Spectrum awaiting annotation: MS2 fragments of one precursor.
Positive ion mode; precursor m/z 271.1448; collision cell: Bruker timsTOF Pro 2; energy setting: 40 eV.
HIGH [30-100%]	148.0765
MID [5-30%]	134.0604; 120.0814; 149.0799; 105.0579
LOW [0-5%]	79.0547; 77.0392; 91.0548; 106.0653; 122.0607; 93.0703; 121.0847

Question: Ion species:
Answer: [M+H]+
Question: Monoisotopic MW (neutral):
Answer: 270.1368
Question: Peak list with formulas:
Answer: 148.0765 C9H10NO+; 134.0604 C8H8NO+; 120.0814 C8H10N+; 105.0579 C7H7N+; 79.0547 C6H7+
Question: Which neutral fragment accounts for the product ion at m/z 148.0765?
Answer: C7H9NO
Question: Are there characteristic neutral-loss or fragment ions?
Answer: 77.0392 = phenyl
Question: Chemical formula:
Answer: C16H18N2O2
Question: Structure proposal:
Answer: COc1ccc(NC(=O)c2ccc(N(C)C)cc2)cc1
